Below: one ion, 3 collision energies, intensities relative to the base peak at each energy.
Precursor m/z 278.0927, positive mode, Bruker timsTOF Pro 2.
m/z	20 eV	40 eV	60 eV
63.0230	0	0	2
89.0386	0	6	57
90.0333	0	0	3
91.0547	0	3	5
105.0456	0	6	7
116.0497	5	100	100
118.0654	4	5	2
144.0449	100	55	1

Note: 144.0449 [C9H6NO+] is the top peak at low CE, replaced by 116.0497 [C8H6N+] once the energy is high.
adduct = [M+H]+
fragments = 144.0449 C9H6NO+; 116.0497 C8H6N+
formula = C16H11N3O2
smiles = N#Cc1ccc(O)c(NC(=O)c2cccc3cc[nH]c23)c1
